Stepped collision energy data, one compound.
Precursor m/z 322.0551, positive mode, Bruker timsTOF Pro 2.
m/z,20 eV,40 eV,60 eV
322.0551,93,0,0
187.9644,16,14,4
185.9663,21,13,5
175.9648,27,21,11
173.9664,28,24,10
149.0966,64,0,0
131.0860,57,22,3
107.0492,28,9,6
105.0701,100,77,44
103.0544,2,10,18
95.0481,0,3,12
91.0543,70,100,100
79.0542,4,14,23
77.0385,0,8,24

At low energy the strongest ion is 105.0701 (C8H9+), but at high energy 91.0543 (C7H7+) outgrows it.
1. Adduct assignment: [M+H]+
2. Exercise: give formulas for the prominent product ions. 185.9663 C5H5BrN3+, 173.9664 C4H5BrN3+, 149.0966 C10H13O+, 131.0860 C10H11+, 105.0701 C8H9+, 103.0544 C8H7+, 91.0543 C7H7+, 79.0542 C6H7+
3. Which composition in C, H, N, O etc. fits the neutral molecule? C14H16BrN3O
4. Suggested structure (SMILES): CC(c1ccccc1)C(CO)Nc1ncc(Br)cn1
